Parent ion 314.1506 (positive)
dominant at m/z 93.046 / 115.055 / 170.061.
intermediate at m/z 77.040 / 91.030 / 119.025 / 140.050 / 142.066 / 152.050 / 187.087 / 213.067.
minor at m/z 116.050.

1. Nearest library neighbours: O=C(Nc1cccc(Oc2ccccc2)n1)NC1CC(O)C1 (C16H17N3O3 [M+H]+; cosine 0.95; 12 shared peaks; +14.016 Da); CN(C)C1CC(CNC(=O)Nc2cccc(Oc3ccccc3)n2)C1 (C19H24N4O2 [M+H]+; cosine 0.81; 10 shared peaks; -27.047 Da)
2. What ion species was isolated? [M+H]+
3. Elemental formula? C17H19N3O3
4. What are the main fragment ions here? 187.087 C11H11N2O+, 170.061 C11H8NO+, 152.050 C11H6N+, 142.066 C10H8N+, 119.025 C6H3N2O+, 93.046 C5H5N2+, 91.030 C5H3N2+, 77.040 C6H5+
5. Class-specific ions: 77.040 = phenyl
6. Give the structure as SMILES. O=C(NCC1CC(O)C1)Nc1cccc(Oc2ccccc2)n1
7. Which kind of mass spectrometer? Bruker timsTOF Pro 2
8. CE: 60 eV
9. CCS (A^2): 181.8
